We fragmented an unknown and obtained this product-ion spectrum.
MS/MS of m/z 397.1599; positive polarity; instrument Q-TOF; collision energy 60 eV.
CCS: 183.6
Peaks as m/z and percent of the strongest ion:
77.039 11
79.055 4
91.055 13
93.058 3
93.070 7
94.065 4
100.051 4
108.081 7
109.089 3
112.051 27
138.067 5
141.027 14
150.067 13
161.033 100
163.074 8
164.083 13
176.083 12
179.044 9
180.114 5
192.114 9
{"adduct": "[M+H]+", "formula": "C17H19F3N6O2", "smiles": "Cc1cc(C(F)(F)F)nc(C(=O)N2CCC(C3CC3)C2c2n[nH]c(=O)n2C)n1"}
